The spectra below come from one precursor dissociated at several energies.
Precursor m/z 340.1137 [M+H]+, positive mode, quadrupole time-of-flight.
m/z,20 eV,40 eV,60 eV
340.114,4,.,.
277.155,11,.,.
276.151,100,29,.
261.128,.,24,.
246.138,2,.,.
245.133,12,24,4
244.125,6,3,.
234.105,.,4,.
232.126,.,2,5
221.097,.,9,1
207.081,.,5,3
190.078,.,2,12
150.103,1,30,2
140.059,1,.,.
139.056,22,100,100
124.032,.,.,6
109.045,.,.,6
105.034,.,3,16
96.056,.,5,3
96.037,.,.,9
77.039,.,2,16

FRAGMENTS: 139.056 C8H8FO+, 105.034 C7H5O+, 77.039 C6H5+
FORMULA: C15H18FN3O3S
SMILES: COc1ccc(CS(=O)(=O)c2nnc3n2CCCCC3)cc1F
